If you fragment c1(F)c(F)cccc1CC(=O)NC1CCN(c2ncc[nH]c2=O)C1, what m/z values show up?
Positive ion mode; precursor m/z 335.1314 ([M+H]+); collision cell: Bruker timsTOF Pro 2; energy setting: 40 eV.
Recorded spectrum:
70.0657  43 / 97.0400  79 / 112.0508  59 / 119.0609  40 / 122.0360  22 / 124.0509  372 / 127.0357  535 / 135.0561  69 /
136.0517  64 / 137.0714  34 / 146.0718  41 / 147.0555  84 / 149.0588  42 / 153.0776  86 / 162.0668  29 / 164.0822  999 /
181.1087  154 / 182.1024  27
